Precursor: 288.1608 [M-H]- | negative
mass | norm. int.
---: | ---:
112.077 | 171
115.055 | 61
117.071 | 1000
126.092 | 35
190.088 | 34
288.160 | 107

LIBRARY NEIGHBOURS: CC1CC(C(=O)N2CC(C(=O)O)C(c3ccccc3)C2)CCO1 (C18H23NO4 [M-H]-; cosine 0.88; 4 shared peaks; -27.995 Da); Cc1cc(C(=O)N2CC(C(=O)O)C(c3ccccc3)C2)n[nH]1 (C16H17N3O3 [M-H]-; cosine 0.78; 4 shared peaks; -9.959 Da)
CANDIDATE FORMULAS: C17H23NO3 (+1.0 ppm), C10H23N7OS (-1.4 ppm), C14H24FNO4 (-3.0 ppm), C15H20FN5 (-7.6 ppm), C15H22F3NO (+9.4 ppm); 11 CHNOPSFCl formulas within 10 ppm
FORMULA: C17H23NO3
FRAGMENTS: 117.071 C9H9-; 115.055 C9H7-; 112.077 C6H10NO-
SMILES: O=C(O)C1CN(C2CCCCC2O)CC1c1ccccc1
NAME: (3RS,4SR)-1-[(1RS&,2RS&)-2-hydroxycyclohexyl]-4-phenylpyrrolidine-3-carboxylic acid
INSTRUMENT: Bruker timsTOF Pro 2
COLLISION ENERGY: 40 eV
CCS: 172.3
